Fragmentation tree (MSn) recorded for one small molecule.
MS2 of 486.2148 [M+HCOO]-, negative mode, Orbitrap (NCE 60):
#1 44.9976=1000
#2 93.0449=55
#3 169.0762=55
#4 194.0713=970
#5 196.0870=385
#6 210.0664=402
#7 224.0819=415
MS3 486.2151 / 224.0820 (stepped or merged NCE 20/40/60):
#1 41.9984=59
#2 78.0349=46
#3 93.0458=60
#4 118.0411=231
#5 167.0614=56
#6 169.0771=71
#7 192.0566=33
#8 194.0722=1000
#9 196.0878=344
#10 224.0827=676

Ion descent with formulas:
C27H28N5O4-, minus C14H18N2O3 gives C13H10N3O-
1. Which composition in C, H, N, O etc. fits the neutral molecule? C26H27N5O2
2. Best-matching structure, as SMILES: O=C(Cn1c(=O)n(-c2ccccc2)c2ncccc21)NC1CCN(Cc2ccccc2)CC1
3. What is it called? N-(1-BENZYLPIPERIDIN-4-YL)-2-{2-OXO-3-PHENYL-1H,2H,3H-IMIDAZO[4,5-B]PYRIDIN-1-YL}ACETAMIDE
